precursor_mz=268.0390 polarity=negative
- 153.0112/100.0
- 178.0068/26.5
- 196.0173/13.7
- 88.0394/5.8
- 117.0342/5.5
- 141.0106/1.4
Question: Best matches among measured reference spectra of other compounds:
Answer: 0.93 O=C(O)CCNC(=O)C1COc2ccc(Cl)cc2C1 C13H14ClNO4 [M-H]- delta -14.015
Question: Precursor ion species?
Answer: [M-H]-
Question: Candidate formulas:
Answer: C12H12ClNO4 (+2.9 ppm), C10H8F5NO2 (-4.6 ppm), C7H13Cl2N5O2 (+6.1 ppm); 37 CHNOPSFCl formulas within 10 ppm
Question: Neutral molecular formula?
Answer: C12H12ClNO4
Question: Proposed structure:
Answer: C(=O)(O)CCNC(=O)C1Cc2cc(Cl)ccc2O1
Question: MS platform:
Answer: Bruker timsTOF Pro 2
Question: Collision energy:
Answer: 40 eV
Question: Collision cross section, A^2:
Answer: 225.2
